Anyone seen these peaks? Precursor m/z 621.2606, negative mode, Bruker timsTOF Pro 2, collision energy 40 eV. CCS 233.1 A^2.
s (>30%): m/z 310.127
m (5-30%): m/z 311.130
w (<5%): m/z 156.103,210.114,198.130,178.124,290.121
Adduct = [2M-H]-
Formula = C13H20F3NO4
Fragments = 310.127 C13H19F3NO4-
Smiles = FC(F)(F)COC(C)C(=O)N1CCCCC1CCC(=O)O
